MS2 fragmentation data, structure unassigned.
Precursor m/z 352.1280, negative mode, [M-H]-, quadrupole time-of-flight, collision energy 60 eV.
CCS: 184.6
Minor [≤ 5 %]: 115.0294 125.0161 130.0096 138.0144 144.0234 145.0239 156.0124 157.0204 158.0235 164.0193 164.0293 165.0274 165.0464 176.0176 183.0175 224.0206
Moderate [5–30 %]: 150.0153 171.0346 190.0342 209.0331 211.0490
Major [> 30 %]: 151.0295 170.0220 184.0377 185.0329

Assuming [M-H]-, subtracting the adduct gives 352.1280 + 1.0073 = 353.1353 Da for the neutral.
Elemental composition C17H18F3N3O2 (+0.5 ppm, RDBE 9), picked from 66 formulas within 10 ppm.
With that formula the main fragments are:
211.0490 C10H6F3N2-, loss of C7H11NO2
185.0329 C8H4F3N2-, loss of C9H13NO2
184.0377 C9H5F3N-, loss of C8H12N2O2
170.0220 C8H3F3N-, loss of C9H14N2O2
151.0295 C10H3N2-, loss of C7H14F3NO2
For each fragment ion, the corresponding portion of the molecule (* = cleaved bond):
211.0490 *CC(*)Nc1ccc(C#N)c(C(F)(F)F)c1
185.0329 *Nc1ccc(C#N)c(C(F)(F)F)c1
170.0220 *c1ccc(C#N)c(C(F)(F)F)c1
We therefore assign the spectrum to N#Cc1ccc(NC2CCN(C3CCOCC3)C2=O)cc1C(F)(F)F, a compound of formula C17H18F3N3O2.
